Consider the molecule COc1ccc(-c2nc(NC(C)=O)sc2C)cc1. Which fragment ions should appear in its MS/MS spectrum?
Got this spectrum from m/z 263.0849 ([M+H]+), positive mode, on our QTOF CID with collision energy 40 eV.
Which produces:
mz: 135.081,145.068,146.073,147.026,147.068,148.034,162.091,164.029,177.039,178.056,179.040,179.054,194.063,206.051,221.075
abundance: 16,9,16,6,14,8,9,80,15,39,9,26,11,70,100
ion: -,-,-,-,-,-,-,-,-,C9H10N2S+,-,-,-,C10H10N2OS+,C11H13N2OS+
Ion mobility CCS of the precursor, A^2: 159.5
